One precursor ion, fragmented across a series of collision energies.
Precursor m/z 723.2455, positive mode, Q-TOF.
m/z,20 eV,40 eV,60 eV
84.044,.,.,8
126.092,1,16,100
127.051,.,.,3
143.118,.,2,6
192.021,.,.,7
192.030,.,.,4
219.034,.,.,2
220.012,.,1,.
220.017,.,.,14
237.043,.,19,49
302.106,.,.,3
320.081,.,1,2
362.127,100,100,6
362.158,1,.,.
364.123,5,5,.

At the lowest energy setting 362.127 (C18H21ClN3O3+) is the base peak; at the highest, 126.092 (C7H12NO+) is.
1. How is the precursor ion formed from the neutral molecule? [2M+H]+
2. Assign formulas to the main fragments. 362.127 C18H21ClN3O3+, 237.043 C11H10ClN2O2+, 220.017 C11H7ClNO2+, 126.092 C7H12NO+
3. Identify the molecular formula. C18H20ClN3O3
4. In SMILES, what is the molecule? CC(C)N1CC(NC(=O)Cc2coc(-c3ccc(Cl)cc3)n2)CC1=O
